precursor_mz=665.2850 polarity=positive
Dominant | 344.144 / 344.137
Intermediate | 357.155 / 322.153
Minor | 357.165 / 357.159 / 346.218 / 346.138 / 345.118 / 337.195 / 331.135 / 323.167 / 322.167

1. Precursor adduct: [2M+Na]+
2. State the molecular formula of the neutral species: C19H19N3O2
3. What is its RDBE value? 12
4. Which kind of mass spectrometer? Bruker timsTOF Pro 2
5. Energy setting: 20 eV
6. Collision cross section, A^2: 253.3
